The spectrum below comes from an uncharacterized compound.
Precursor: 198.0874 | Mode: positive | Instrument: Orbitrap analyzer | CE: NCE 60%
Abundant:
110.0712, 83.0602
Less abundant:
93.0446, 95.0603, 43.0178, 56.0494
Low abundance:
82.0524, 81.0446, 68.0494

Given [M+H]+, one obtains M = 198.0874 - 1.0073 = 197.0801 Da.
Accurate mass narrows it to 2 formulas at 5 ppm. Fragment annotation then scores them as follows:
C8H11N3O3 +0.4 ppm, 100%
C6H13F2N3S +1.5 ppm, 26%
The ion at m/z 43.0178 discriminates the candidates: C8H11N3O3 gives C2H3O+, while C6H13F2N3S offers no subformula.
Note: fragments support C8H11N3O3 best. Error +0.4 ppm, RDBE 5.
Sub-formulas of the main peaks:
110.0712 C5H8N3+, loss of C3H4O3; histidine immonium
95.0603 C5H7N2+, loss of C3H5NO3
93.0446 C5H5N2+, loss of C3H7NO3
83.0602 C4H7N2+, loss of C4H5NO3
43.0178 C2H3O+, loss of C6H9N3O2
Confirmed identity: N-Acetyl-L-histidine, C8H11N3O3, CC(=O)NC(Cc1cnc[nH]1)C(=O)O
Biosynthetic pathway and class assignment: Amino acids and Peptides > Small peptides > Dipeptides
